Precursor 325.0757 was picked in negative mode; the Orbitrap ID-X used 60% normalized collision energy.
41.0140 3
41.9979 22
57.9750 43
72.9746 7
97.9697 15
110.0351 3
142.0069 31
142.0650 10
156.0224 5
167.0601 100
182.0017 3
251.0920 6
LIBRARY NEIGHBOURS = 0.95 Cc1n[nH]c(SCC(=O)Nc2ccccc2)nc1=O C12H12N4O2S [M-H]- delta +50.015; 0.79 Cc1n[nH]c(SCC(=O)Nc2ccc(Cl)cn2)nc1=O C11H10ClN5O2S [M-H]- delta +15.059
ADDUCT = [M-H]-
FORMULA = C16H14N4O2S
PRECURSOR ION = C16H13N4O2S-
RDBE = 12
SMILES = Cc1n[nH]c(SCC(=O)Nc2ccc3ccccc3c2)nc1=O
